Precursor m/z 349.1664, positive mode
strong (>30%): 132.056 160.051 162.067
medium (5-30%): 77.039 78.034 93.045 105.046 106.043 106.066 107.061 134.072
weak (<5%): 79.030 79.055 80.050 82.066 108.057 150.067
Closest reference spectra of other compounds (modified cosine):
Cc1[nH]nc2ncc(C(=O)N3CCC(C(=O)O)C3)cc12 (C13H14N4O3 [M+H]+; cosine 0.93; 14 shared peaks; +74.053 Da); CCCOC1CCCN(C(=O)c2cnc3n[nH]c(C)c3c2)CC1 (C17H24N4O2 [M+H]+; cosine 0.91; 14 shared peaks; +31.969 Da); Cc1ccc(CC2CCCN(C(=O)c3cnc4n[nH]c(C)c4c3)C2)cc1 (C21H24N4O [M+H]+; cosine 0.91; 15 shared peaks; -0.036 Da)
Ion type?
[M+H]+
Empirical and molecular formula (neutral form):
C20H20N4O2
Which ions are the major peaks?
162.067 C8H8N3O+, 160.051 C8H6N3O+, 132.056 C7H6N3+
Which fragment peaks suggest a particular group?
77.039 = phenyl
Which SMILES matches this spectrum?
Cc1[nH]nc2ncc(C(=O)N3CCC4(CCc5ccccc5O4)C3)cc12
Which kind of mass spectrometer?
Bruker timsTOF Pro 2
Which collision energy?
60 eV
Collision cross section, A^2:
185.0
